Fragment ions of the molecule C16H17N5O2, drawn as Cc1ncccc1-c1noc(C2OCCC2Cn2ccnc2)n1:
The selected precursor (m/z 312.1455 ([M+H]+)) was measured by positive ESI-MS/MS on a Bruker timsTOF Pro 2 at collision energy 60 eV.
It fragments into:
high (above 30% of base peak)	92.050 [C6H6N+] / 117.045 [C7H5N2+]
mid (5-30%)	107.063 [C6H7N2+] / 65.039 [C5H5+] / 118.055 [C7H6N2+] / 90.036 [C6H4N+] / 93.046 [C5H5N2+] / 146.074 [C8H8N3+] / 105.046 [C6H5N2+] / 145.076
low (below 5%)	144.052 / 81.043
CCS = 173.2
